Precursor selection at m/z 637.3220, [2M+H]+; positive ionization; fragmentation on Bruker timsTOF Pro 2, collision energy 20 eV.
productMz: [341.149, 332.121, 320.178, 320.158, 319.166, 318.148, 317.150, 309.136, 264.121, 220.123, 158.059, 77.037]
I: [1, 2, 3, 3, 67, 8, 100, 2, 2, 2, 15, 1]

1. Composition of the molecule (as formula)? C17H22N2O4
2. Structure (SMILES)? C(=O)(O)C1CC12CCN(C(=O)c1ncccc1OC(C)C)CC2
